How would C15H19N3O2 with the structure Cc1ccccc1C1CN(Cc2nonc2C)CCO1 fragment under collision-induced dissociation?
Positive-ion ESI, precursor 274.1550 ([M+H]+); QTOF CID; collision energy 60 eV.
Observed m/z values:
intense	91.0548,115.0552,117.0690,130.0662,131.0739,144.0819,146.0971
moderate	103.0546,105.0706,119.0862,128.0626,129.0707
